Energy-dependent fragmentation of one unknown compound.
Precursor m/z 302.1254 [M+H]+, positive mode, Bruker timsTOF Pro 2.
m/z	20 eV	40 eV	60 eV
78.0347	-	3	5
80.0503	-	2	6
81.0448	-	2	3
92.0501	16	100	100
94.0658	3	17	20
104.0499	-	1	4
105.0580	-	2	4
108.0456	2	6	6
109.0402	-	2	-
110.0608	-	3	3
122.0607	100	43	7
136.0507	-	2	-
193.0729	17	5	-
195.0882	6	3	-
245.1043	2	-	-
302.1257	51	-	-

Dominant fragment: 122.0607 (C7H8NO+) at low energy, 92.0501 (C6H6N+) at high energy.
{"formula": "C14H15N5O3", "smiles": "COc1ncccc1Cn1cnc2c1c(=O)n(C)c(=O)n2C"}
